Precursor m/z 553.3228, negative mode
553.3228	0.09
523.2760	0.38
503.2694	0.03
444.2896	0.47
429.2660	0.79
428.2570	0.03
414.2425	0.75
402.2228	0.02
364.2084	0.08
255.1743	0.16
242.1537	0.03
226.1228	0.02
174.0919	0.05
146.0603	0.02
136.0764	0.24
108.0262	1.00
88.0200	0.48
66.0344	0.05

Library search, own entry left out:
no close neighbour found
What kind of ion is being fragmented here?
[M-H]-
What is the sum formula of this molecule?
C33H44F2N2O3
Connectivity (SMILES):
CC1(C)CCC2(NC(=O)C(C)(F)F)CCC3(C)C(C(=O)C=C4C5(C)C=C(C#N)C(=O)C(C)(C)C5CCC43C)C2C1
Record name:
Omaveloxolone
MS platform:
Orbitrap ID-X
CE:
45% (normalized)
